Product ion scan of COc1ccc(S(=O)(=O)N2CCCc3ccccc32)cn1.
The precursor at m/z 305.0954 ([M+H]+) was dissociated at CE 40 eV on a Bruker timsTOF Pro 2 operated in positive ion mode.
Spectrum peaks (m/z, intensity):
{"mz_values": [109.0526, 132.0815, 174.0231, 133.0892, 117.0582, 118.0656, 80.0499, 126.0556], "intensity_values": [100, 42, 23, 22, 5, 3, 3, 2]}
